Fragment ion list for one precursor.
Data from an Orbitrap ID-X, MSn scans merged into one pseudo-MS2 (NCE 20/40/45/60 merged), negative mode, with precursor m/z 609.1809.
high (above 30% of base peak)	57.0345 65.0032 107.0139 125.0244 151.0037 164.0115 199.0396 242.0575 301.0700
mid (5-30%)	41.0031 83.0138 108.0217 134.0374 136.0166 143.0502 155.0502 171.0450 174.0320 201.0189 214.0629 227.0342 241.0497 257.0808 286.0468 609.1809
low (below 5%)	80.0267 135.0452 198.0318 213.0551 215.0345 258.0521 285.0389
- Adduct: [M-H]-
- Which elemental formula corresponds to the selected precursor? C28H33O15-
- Main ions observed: 301.0700 C16H13O6-; 242.0575 C14H10O4-; 164.0115 C8H4O4-; 151.0037 C7H3O4-; 125.0244 C6H5O3-; 107.0139 C6H3O2-; 65.0032 C4HO-; 57.0345 C3H5O-
- For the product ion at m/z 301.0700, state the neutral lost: C12H20O9
- Chemical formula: C28H34O15
- Superclass/class: Flavonoid glycosides
- Structure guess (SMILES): COc1ccc(C2CC(=O)c3c(O)cc(OC4OC(CO)C(O)C(O)C4OC4OC(C)C(O)C(O)C4O)cc3O2)cc1O
- Known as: Neohesperidin
- source_family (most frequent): Rutaceae
